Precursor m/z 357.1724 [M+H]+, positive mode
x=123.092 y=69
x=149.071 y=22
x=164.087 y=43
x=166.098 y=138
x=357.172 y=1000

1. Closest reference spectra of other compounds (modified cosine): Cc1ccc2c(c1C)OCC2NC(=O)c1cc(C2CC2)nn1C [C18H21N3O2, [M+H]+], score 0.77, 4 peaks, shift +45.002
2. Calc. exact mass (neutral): 356.1649
3. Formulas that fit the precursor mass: C13H29ClN4O3S (+0.7 ppm), C19H21FN4O2 (+0.8 ppm), C11H25FN6O4S (+2.6 ppm), C11H20N10O4 (-5.0 ppm); 31 CHNOPSFCl formulas within 5 ppm
4. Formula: C19H21FN4O2
5. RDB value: 11
6. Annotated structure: O=C(NC1CCCN(c2ccccc2F)C1=O)c1cnc2n1CCCC2
7. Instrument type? Orbitrap ID-X
8. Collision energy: NCE 20
